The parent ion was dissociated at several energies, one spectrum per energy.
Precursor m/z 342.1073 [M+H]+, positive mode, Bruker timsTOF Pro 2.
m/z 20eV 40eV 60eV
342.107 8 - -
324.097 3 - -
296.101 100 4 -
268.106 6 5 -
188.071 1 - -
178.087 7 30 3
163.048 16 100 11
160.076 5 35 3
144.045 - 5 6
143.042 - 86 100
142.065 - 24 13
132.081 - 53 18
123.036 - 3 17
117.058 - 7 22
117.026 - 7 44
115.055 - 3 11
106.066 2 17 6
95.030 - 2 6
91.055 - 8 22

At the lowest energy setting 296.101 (C14H13F3N3O+) is the base peak; at the highest, 143.042 (C6H5F2N2+) is.
Fragment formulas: 296.101 C14H13F3N3O+, 178.087 C10H12NO2+, 163.048 C6H6F3N2+, 160.076 C10H10NO+, 143.042 C6H5F2N2+, 142.065 C10H8N+, 132.081 C9H10N+, 123.036 C6H4FN2+. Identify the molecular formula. C15H14F3N3O3. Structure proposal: CC(C(=O)Nc1cccc(CC(=O)O)c1)n1ccc(C(F)(F)F)n1.
